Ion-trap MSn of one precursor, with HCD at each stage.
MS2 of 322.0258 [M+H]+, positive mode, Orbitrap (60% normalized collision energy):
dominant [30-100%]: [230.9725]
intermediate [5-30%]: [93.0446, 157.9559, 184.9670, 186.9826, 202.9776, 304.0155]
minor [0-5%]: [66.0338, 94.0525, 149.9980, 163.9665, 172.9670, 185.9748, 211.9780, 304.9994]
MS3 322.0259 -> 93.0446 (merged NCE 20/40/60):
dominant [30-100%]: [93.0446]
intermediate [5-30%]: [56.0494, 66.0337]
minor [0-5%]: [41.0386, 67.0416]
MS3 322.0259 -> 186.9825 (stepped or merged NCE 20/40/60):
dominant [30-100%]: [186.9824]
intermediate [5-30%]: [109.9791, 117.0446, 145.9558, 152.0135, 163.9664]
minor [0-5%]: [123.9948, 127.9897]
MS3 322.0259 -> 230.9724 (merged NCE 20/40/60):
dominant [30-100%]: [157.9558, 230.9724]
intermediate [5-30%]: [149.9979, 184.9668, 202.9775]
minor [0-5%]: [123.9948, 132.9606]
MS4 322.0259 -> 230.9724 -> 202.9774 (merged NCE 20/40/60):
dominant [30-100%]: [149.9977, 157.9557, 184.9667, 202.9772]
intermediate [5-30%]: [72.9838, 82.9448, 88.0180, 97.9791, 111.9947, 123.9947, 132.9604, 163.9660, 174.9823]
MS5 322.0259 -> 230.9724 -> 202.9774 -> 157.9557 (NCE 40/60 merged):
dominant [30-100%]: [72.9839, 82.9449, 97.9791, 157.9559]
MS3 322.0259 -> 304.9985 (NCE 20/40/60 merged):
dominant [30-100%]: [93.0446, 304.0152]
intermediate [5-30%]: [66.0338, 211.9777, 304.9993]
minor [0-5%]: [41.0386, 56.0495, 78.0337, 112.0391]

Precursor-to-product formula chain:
C13H10Cl2N5O+ -(C8H5Cl2N3O)-> C5H5N2+
C13H10Cl2N5O+ -(C6H5N3O)-> C7H5Cl2N2+
C13H10Cl2N5O+ -(H3N)-> C13H7Cl2N4O+
Which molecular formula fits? C13H9Cl2N5O. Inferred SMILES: O=C(NNc1ccccn1)c1cn2cc(Cl)cc(Cl)c2n1. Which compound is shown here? 6,8-dichloro-N'-(2-pyridinyl)imidazo[1,2-a]pyridine-2-carbohydrazide.
